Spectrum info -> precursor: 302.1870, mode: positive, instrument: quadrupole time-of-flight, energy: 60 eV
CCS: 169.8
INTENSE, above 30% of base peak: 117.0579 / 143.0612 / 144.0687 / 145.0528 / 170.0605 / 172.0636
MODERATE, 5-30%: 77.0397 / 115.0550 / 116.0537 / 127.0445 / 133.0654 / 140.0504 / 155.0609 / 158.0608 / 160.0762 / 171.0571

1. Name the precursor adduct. [M+H]+
2. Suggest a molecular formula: C17H23N3O2
3. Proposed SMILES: COc1ccc(-c2n[nH]cc2CNCC2CCCOC2)cc1
